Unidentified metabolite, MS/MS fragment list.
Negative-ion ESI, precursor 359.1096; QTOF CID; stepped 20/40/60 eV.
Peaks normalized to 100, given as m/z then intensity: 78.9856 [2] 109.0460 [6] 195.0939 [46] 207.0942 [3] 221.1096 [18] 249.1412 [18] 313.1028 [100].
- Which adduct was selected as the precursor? [M+HCOO]-
- What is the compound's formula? C14H19FN2O3S
- In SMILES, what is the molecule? Cc1ccc(CNC(=O)CN2CCS(=O)(=O)CC2)cc1F
